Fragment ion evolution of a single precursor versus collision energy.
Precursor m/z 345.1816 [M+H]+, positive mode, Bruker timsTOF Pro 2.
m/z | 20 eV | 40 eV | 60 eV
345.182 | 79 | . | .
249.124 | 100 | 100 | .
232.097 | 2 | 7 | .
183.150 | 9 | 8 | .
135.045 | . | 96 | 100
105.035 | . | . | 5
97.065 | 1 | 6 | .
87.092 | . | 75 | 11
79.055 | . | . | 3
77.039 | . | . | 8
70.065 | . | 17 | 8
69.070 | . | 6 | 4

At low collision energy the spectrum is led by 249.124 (C13H17N2O3+); at high energy, 135.045 (C8H7O2+) takes over.
fragments	249.124 C13H17N2O3+; 135.045 C8H7O2+; 87.092 C4H11N2+; 70.065 C4H8N+
formula	C19H24N2O4
smiles	O=C(Cc1ccc2c(c1)OCO2)NC1CCN(C(=O)C2CCCC2)C1
